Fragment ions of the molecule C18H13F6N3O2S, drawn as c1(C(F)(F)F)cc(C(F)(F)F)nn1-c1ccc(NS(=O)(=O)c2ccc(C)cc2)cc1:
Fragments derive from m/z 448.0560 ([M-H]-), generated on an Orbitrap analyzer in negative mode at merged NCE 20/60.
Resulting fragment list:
# Big peaks
448.0542
# Mid-size peaks
63.9620; 107.0497; 155.0167; 203.0042; 224.0434; 267.0228; 293.0385; 294.0457
# Small peaks
198.0407; 251.0063; 254.0333
